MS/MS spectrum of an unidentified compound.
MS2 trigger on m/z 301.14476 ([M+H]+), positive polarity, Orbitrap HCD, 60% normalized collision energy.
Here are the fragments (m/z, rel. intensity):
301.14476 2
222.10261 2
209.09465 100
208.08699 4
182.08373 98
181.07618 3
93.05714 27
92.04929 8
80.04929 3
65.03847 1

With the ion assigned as [M+H]+, the free molecule has mass 301.14476 - 1.0073 = 300.1375.
Of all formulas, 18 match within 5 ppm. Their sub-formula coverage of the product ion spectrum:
C19H16N4 0.0 ppm, 100%
C11H17F5N4 +0.5 ppm, 56%
C9H14F2N10 +1.3 ppm, 100%
C11H20N6O2S +2.1 ppm, 99%
C16H17FN4O -3.9 ppm, 100%
Fragment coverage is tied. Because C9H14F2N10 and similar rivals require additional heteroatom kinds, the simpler C19H16N4 is chosen (0.0 ppm; RDBE 14).
Main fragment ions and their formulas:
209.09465 C13H11N3+, loss of C6H6N
208.08699 C13H10N3+, loss of C6H7N
182.08373 C12H10N2+, loss of C7H7N2
93.05714 C6H7N+, loss of C13H10N3
92.04929 C6H6N+, loss of C13H11N3
Bond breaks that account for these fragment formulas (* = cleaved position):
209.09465 *Nc1cccc(-c2nc3ccccc3[nH]2)c1
208.08699 *Nc1cccc(-c2nc3ccccc3[nH]2)c1
182.08373 *c1cccc(NCc2cccnc2)c1
93.05714 *Cc1cccnc1
The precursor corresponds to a C19H16N4 species with structure c1cncc(CNc2cccc(-c3nc4ccccc4[nH]3)c2)c1.
